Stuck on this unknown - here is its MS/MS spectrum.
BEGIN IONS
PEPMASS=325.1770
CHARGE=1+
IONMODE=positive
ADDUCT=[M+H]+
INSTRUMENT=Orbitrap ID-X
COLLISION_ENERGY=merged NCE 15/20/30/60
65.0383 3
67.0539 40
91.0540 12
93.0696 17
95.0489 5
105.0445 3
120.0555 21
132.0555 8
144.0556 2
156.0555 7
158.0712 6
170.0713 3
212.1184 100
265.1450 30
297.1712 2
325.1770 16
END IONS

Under [M+H]+, neutral M equals 325.1770 - 1.0073 = 324.1697 Da.
Formula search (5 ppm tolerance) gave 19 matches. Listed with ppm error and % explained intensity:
C17H20N6O -0.4 ppm, 100%
C9H24N8O3S +1.6 ppm, 78%
C16H24F4O2 -4.7 ppm, 71%
Consensus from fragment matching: C17H20N6O (-0.4 ppm error, RDBE 11).
Interpretation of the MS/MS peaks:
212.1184 C13H14N3+, loss of C4H7N3O
158.0712 C9H8N3+, loss of C8H13N3O
156.0555 C9H6N3+, loss of C8H15N3O
132.0555 C7H6N3+, loss of C10H15N3O
120.0555 C6H6N3+, loss of C11H15N3O
93.0696 C7H9+, loss of C10H12N6O
91.0540 C7H7+, loss of C10H14N6O
67.0539 C5H7+, loss of C12H14N6O
65.0383 C5H5+, loss of C12H16N6O
It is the C17H20N6O compound drawn as COCc1cn(C2CC3CCC(C2)N3c2ncccc2C#N)nn1.
